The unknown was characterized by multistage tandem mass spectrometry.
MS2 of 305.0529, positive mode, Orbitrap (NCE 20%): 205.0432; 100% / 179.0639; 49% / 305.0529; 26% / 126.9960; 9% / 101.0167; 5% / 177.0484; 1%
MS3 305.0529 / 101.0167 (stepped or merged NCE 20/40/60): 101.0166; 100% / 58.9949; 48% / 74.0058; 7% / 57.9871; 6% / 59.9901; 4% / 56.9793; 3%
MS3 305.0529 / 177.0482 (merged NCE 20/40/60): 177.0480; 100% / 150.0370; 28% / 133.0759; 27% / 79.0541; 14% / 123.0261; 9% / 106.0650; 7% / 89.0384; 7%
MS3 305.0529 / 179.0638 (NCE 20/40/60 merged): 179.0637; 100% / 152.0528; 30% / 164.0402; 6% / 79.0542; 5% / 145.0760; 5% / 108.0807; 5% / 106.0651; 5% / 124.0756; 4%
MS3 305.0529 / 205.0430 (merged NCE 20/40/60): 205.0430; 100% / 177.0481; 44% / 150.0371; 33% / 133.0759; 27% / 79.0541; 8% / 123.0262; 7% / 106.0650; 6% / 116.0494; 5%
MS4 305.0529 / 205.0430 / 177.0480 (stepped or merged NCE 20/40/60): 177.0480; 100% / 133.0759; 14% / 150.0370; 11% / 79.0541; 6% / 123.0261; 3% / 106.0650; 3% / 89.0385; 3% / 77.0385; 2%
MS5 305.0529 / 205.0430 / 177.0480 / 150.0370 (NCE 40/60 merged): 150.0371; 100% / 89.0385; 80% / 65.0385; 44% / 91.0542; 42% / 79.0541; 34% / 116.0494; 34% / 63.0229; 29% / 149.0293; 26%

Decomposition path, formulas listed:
C13H13N4OS2+, minus C10H8N2OS gives C3H5N2S+
C13H13N4OS2+, minus C4H4N2OS gives C9H9N2S+
C13H13N4OS2+, minus C4H2N2OS gives C9H11N2S+
C13H13N4OS2+, minus C3H4N2S gives C10H9N2OS+, minus CO gives C9H9N2S+, minus CHN gives C8H8NS+
Q: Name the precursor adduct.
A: [M+H]+
Q: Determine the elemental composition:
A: C13H12N4OS2
Q: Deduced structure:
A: Cc1cc(C)c2c(N)c(C(=O)Nc3nccs3)sc2n1
